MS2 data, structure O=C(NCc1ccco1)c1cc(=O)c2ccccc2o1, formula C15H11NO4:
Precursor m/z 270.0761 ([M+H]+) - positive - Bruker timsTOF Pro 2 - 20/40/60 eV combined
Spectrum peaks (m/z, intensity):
77.038 (25, C6H5+), 81.034 (100, C5H5O+), 89.039 (19), 147.044 (68, C9H7O2+), 190.050 (52, C10H8NO3+), 202.050 (20, C11H8NO3+), 270.077 (100, C15H12NO4+)
CCS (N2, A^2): 162.4
